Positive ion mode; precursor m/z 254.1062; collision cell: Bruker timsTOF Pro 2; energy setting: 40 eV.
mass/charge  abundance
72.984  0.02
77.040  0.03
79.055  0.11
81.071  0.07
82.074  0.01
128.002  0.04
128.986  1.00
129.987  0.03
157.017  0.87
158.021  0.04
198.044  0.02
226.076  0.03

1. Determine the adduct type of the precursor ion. [M+H-CH3OH]+
2. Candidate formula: C13H20ClN3O2
3. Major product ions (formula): 157.017 C6H6ClN2O+; 128.986 C4H2ClN2O+; 128.002 C4H3ClN3+; 81.071 C6H9+; 79.055 C6H7+
4. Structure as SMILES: CCn1ncc(Cl)c1C(=O)NC1(CCOC)CCC1
5. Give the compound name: 4-chloro-1-ethyl-N-[1-(2-methoxyethyl)cyclobutyl]-1H-pyrazole-5-carboxamide
